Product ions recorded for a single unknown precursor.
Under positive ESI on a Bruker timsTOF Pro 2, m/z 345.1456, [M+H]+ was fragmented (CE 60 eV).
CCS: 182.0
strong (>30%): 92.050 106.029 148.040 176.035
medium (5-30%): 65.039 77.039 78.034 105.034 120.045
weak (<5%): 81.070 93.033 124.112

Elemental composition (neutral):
C18H20N2O5
Elucidated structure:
O=C1COc2cc(C(=O)N3C(C(=O)O)CC4CCCCC43)ccc2N1
